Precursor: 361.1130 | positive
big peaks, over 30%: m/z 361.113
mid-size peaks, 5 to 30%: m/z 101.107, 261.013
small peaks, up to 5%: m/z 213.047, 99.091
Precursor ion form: [M+H]+. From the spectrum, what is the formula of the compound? C19H21ClN2OS. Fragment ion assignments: 261.013 C14H10ClOS+; 101.107 C5H13N2+. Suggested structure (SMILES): C1CN(C2Cc3ccccc3[S+]([O-])c3ccc(Cl)cc32)CCN1C. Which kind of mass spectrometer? Orbitrap ID-X. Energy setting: NCE 20.
